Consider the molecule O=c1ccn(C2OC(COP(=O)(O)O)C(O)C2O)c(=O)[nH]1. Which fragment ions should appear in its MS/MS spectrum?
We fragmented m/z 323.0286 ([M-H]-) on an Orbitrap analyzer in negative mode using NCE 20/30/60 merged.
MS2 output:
[78.9586,1000](O3P-) [96.9692,517](H2O4P-) [111.0195,87](C4H3N2O2-) [138.9797,66](C2H4O5P-) [150.9797,63](C3H4O5P-) [211.0006,108](C5H8O7P-) [280.0215,79](C8H11NO8P-) [323.0271,621](C9H12N2O9P-)
